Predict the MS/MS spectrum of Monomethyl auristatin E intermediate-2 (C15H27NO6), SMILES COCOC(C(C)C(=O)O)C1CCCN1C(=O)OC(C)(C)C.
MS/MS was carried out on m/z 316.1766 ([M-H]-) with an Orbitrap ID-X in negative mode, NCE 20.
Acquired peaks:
mzs: [316.1754, 254.1389, 216.1232, 210.1488, 180.0657, 154.0865, 136.0760, 75.0081, 41.9980]
intensities: [100, 5, 3, 2, 6, 6, 20, 3, 2]
label: ["C15H26NO6-", "C13H20NO4-", "C10H18NO4-", "C12H20NO2-", "C9H10NO3-", "C8H12NO2-", "C8H10NO-", null, "CNO-"]
